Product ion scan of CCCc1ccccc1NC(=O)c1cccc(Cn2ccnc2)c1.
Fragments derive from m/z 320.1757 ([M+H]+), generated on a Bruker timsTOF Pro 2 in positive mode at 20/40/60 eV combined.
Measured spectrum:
{"x": [320.1764, 252.1388, 223.0985, 222.0915, 210.0914, 209.0836, 208.0764, 192.0812, 185.0715, 180.0812, 165.0704, 160.0763, 132.0811, 132.0449, 130.0651, 119.0494, 118.0414, 91.0544, 90.0464, 89.0384],
 "intensity": [100.0, 52.0, 6.9, 6.7, 16.5, 13.8, 9.5, 8.0, 9.1, 5.4, 6.2, 5.9, 4.6, 5.2, 4.7, 60.2, 7.8, 55.0, 16.0, 6.1]}
Collision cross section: 188.9
